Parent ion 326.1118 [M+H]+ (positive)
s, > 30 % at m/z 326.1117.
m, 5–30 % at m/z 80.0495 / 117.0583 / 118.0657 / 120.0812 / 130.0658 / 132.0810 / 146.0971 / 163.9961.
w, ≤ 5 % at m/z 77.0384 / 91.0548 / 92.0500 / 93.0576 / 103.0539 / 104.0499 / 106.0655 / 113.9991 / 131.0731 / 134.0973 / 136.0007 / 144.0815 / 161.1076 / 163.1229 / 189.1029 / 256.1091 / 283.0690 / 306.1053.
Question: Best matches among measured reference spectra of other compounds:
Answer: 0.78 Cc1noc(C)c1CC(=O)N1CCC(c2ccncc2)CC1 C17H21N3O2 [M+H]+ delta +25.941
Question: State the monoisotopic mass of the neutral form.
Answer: 325.1038
Question: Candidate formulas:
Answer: C10H17F6N3S (-0.7 ppm), C15H14F3N3O2 (+2.2 ppm), C7H18F3N5O4S (+4.2 ppm), C13H19N5OS2 (+4.4 ppm); 59 CHNOPSFCl formulas within 10 ppm
Question: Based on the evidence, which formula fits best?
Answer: C15H14F3N3O2
Question: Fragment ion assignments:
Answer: 163.9961 C5HF3NO2+; 132.0810 C9H10N+; 120.0812 C8H10N+; 106.0655 C7H8N+; 80.0495 C5H6N+
Question: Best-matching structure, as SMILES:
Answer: O=C(c1ncoc1C(F)(F)F)N1CCC(c2ccncc2)CC1
Question: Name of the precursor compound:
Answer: 4-{1-[5-(trifluoromethyl)-1,3-oxazole-4-carbonyl]piperidin-4-yl}pyridine
Question: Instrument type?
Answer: Bruker timsTOF Pro 2
Question: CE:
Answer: stepped 20/40/60 eV
Question: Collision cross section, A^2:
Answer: 175.3
